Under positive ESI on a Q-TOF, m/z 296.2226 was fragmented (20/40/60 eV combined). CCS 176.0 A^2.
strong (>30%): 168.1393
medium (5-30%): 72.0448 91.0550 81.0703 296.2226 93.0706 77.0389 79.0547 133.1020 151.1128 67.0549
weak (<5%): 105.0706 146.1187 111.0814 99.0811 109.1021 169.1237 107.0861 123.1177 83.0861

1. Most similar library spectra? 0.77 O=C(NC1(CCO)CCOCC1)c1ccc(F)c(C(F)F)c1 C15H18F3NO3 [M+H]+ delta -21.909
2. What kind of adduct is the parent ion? [M+H]+
3. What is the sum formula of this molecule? C17H29NO3
4. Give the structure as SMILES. O=C(NC1(CCO)CCOCC1)C1CC1C1CCCCC1
